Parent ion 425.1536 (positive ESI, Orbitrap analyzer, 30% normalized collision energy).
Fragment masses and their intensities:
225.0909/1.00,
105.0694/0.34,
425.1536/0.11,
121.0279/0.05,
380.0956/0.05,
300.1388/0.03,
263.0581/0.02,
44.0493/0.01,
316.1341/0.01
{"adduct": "[M+H]+", "candidate_formulas": "C23H24N2O4S (+1.5 ppm), C12H27ClF2N6O4S (-1.9 ppm), C20H31ClF2OS2 (-2.3 ppm), C26H20F4O (+3.1 ppm), C14H30ClFN2O7S (+4.0 ppm); 103 CHNOPSFCl formulas within 5 ppm", "formula": "C23H24N2O4S", "precursor_ion": "C23H25N2O4S+", "fragments": "225.0909 C15H13O2+, 121.0279 C7H5O2+, 105.0694 C8H9+", "groups": "amide, sulfonamide, benzene ring", "smiles": "C(Cc1ccccc1)Oc1ccc(C(=O)Nc2ccc(S(=O)(=O)N(C)C)cc2)cc1"}
